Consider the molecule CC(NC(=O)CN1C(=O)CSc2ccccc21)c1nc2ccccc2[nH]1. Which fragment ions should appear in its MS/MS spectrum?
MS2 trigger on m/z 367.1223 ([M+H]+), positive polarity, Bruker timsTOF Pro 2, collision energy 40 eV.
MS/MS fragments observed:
206.028 = 3 (C10H8NO2S+); 178.033 = 24 (C9H8NOS+); 162.103 = 2 (C9H12N3+); 152.034 = 4; 150.038 = 90 (C8H8NS+); 145.077 = 100 (C9H9N2+); 119.061 = 3 (C7H7N2+); 117.057 = 8 (C8H7N+); 92.049 = 3 (C6H6N+)
